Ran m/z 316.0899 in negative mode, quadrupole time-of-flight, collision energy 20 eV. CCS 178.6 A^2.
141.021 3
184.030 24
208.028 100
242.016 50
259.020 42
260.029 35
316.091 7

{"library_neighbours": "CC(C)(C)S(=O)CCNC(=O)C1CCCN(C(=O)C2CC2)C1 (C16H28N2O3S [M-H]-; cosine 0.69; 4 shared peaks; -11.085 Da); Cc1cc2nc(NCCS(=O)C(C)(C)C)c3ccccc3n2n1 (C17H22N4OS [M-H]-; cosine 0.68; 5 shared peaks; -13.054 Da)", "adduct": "[M-H]-", "formula": "C13H20ClN3O2S", "fragments": "260.029 C9H11ClN3O2S-, 259.020 C9H10ClN3O2S-, 242.016 C9H9ClN3OS-, 184.030 C7H7ClN3O-", "smiles": "CC(C)(C)S(=O)CCNC(=O)c1[nH]nc(C2CC2)c1Cl"}
